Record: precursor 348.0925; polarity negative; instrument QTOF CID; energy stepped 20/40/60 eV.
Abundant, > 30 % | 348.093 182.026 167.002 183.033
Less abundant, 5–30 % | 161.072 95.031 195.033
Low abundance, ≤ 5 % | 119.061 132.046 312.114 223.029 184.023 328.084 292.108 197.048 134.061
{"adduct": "[M-H]-", "formula": "C17H17ClFN3O2", "smiles": "CC(=O)Nc1ccc(NCC(=O)NCc2ccccc2F)c(Cl)c1", "name": "2-[(2-chloro-4-acetamidophenyl)amino]-N-[(2-fluorophenyl)methyl]acetamide"}
